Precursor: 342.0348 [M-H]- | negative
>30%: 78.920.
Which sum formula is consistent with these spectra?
C14H18BrNO4
Resolved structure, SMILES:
CC(C)C(C)(O)CNC(=O)c1cc(Br)cc(C(=O)O)c1
Which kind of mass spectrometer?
Bruker timsTOF Pro 2
Energy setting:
40 eV
CCS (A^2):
178.9
